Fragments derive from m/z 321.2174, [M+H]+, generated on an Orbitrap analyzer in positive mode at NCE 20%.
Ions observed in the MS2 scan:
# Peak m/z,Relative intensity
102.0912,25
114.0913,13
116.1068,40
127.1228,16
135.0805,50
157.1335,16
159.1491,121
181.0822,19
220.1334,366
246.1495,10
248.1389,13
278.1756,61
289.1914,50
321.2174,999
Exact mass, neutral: 320.2100. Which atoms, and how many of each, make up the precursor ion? C18H29N2O3+. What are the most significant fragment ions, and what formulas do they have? 278.1756 C16H24NO3+, 220.1334 C13H18NO2+, 159.1491 C8H19N2O+. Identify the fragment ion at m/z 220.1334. C13H18NO2+. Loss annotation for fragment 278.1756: C2H5N. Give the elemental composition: C18H28N2O3. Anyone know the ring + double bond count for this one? 6. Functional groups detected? amide, methoxy, tertiary amine, benzene ring. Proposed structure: COCCN1CCCN(C(=O)C(C)c2cccc(OC)c2)CC1.
